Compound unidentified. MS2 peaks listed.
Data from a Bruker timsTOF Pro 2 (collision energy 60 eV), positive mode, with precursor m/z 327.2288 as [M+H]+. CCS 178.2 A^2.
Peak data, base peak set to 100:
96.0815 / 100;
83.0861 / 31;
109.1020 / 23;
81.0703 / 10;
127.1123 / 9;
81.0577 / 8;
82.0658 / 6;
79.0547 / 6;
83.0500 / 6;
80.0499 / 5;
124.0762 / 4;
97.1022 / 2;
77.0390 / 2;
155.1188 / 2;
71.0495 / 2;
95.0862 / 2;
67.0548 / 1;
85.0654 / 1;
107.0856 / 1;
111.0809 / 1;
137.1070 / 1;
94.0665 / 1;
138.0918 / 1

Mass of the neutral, [M+H]+ basis: 327.2288 - 1.0073 = 326.2215 Da
formula_candidates=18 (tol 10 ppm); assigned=C17H30N2O4; error=+3.0 ppm; rdbe=4
Identify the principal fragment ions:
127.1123 C8H15O+, loss of C9H16N2O3
109.1020 C8H13+, loss of C9H18N2O4
96.0815 C6H10N+, loss of C11H21NO4
83.0861 C6H11+, loss of C11H20N2O4
83.0500 C5H7O+, loss of C12H24N2O3
82.0658 C5H8N+, loss of C12H23NO4
81.0703 C6H9+, loss of C11H22N2O4
81.0577 C5H7N+, loss of C12H24NO4
79.0547 C6H7+, loss of C11H24N2O4
Fragment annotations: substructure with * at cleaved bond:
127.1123 *C(C)(C)C1CCOCC1
83.0500 *C1CCOCC1
Output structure CNC(=O)CC1(O)CCCN(C(=O)C(C)(C)C2CCOCC2)C1, formula C17H30N2O4.
Note: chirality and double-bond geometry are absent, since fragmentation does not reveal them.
